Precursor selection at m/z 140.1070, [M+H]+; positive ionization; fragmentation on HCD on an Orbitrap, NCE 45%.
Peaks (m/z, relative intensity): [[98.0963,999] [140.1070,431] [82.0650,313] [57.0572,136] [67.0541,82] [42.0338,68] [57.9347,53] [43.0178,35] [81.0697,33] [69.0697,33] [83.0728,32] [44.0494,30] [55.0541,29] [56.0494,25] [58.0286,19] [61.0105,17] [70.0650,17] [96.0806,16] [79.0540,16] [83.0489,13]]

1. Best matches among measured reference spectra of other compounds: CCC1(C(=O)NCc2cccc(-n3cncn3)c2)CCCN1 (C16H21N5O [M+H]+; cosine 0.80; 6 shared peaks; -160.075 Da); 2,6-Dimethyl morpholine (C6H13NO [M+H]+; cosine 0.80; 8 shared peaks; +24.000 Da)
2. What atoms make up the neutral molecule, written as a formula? C8H13NO
3. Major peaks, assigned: 98.0963 C6H12N+, 82.0650 C5H8N+, 57.0572 C3H7N+
4. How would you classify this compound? Alkaloids and derivatives > Tropane alkaloids
5. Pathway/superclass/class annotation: Alkaloids; Lysine alkaloids
6. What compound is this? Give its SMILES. CN1C2CCC1CC(=O)C2
7. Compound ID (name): (1R,5S)-8-methyl-8-azabicyclo[3.2.1]octan-3-one
